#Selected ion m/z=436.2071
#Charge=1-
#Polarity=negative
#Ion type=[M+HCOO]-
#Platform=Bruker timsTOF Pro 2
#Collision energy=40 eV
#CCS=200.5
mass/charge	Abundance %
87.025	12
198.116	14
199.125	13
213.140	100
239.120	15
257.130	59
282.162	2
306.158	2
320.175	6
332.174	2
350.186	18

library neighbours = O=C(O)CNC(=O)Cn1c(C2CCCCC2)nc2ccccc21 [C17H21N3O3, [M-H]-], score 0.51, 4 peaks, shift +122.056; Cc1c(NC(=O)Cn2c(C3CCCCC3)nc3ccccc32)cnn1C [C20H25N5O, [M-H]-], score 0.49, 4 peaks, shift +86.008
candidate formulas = C24H29N3S (+1.7 ppm), C13H32ClF2N7S (-1.9 ppm), C10H27F2N9O5 (-3.6 ppm), C21H27F2N3O2 (+4.5 ppm), C10H30FN9O4S (-9.3 ppm); 61 CHNOPSFCl formulas within 10 ppm
formula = C21H27F2N3O2
fragments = 350.186 C21H24N3O2-; 320.175 C20H22N3O-; 257.130 C15H17N2O2-; 213.140 C14H17N2-; 87.025 C4H4FO-
smiles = O=C(Cn1c(C2CCCCC2)nc2ccccc21)N1CCOCC1CC(F)F
